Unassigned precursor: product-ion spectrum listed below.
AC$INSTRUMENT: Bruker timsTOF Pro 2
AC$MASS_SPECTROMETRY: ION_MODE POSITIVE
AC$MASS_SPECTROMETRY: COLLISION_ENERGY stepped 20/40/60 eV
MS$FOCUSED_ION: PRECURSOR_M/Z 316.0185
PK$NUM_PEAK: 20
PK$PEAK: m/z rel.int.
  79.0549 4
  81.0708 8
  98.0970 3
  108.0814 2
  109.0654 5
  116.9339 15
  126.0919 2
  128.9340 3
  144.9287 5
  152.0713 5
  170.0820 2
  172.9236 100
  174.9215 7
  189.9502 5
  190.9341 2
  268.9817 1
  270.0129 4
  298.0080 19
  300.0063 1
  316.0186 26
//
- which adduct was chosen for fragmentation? [M+H]+
- Which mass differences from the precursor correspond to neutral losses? H2O (water) to 298.0080
- So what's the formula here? C12H14BrNO4
- Predicted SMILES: CC1CCC(C(=O)O)CN1C(=O)c1occc1Br
